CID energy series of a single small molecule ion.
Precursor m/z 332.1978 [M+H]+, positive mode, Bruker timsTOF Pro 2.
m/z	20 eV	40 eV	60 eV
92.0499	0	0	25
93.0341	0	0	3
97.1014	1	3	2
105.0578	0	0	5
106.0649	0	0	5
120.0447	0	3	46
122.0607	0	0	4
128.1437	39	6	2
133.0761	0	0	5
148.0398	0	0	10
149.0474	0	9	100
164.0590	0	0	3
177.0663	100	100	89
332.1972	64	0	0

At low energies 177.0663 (C9H9N2O2+) dominates the spectrum; 149.0474 (C8H7NO2+) does so at high energies.
Top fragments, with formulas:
177.0663 C9H9N2O2+, 149.0474 C8H7NO2+, 128.1437 C8H18N+, 120.0447 C7H6NO+, 92.0499 C6H6N+
Based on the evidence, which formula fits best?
C18H25N3O3
SMILES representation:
CN(CC1CCCCC1)C(=O)CNc1ccc2oc(=O)n(C)c2c1
Title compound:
N-(cyclohexylmethyl)-N-methyl-2-[(3-methyl-2-oxo-2,3-dihydro-1,3-benzoxazol-5-yl)amino]acetamide
